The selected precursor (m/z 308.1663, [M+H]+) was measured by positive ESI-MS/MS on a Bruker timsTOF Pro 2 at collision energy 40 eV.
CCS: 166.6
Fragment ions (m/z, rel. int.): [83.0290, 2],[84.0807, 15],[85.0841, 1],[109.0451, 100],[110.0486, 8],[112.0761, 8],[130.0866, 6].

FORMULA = C17H22FNO3
PRECURSOR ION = C17H23FNO3+
FRAGMENTS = 130.0866 C6H12NO2+; 112.0761 C6H10NO+; 109.0451 C7H6F+; 84.0807 C5H10N+
DIAGNOSTIC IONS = 109.0451 = fluorobenzyl
SMILES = CC(CCc1ccccc1F)C(=O)N1CCC(C)(C(=O)O)C1
